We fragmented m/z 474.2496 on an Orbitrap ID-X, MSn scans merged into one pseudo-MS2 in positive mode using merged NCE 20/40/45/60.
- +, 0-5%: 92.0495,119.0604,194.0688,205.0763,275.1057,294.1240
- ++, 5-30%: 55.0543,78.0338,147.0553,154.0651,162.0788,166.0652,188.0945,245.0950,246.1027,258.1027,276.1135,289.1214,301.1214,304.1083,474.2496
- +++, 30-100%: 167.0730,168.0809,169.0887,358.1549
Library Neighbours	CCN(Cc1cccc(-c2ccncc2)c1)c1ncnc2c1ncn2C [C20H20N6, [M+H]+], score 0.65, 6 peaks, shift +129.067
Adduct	[M+H]+
Formula	C27H31N5O3
Fragments	358.1549 C22H20N3O2+, 304.1083 C18H14N3O2+, 258.1027 C17H12N3+, 246.1027 C16H12N3+, 169.0887 C12H11N+, 168.0809 C12H10N+, 162.0788 C9H10N2O+, 154.0651 C11H8N+
Rdbe	15
Smiles	c12ccccc1cc(-c1nc3cc(C(=O)N4CCC(O)C(N)C4)cc(OC)c3n1C)n2CC1CC1
